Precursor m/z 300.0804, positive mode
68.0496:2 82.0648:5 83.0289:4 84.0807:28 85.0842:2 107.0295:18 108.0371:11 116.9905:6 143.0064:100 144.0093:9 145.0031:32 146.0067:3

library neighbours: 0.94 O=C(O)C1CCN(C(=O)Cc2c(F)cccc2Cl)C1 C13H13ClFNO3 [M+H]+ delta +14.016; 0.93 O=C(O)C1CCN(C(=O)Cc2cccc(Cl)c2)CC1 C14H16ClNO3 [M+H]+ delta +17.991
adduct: [M+H]+
neutral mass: 299.0724
formula: C14H15ClFNO3
fragments: 143.0064 C7H5ClF+, 108.0371 C7H5F+, 107.0295 C7H4F+, 84.0807 C5H10N+, 82.0648 C5H8N+
smiles: c1(Cl)cccc(F)c1CC(=O)N1CCC(C)(C(=O)O)C1
instrument: Bruker timsTOF Pro 2
collision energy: 60 eV
ccs: 161.1
